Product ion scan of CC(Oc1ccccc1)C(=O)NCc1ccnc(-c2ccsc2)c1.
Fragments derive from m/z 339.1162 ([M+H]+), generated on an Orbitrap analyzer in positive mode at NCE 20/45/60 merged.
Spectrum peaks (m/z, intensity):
+++ (> 30 %) at m/z 339.1161 [C19H19N2O2S+],189.0481 [C10H9N2S+].
++ (5–30 %) at m/z 246.0822 [C13H14N2OS+],188.0528.
+ (≤ 5 %) at m/z 245.0745 [C13H13N2OS+],217.0796 [C12H13N2S+],216.0479 [C12H10NOS+],190.0557 [C10H10N2S+],175.0452 [C10H9NS+],162.0371 [C9H8NS+].
